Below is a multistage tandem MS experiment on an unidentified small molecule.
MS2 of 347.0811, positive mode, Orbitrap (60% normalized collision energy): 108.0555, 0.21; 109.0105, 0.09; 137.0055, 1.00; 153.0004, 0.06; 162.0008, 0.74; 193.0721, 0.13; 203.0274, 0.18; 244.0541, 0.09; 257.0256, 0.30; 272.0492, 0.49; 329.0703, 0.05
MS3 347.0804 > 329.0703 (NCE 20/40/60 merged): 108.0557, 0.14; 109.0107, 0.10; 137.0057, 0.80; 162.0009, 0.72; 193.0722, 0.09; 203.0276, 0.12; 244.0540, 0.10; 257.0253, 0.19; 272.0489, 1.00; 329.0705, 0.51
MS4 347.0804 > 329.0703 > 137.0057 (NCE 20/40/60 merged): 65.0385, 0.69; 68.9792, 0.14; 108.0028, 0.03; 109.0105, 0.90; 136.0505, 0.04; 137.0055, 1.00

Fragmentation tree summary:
C15H15N4O4S+ -(H2O)-> C15H13N4O3S+ -(C8H8N4O2)-> C7H5OS+
Adduct: [M+H]+
Formula: C15H14N4O4S
Smiles: Cn1c(=O)c2nc(Sc3ccccc3C(=O)O)n(C)c2n(C)c1=O
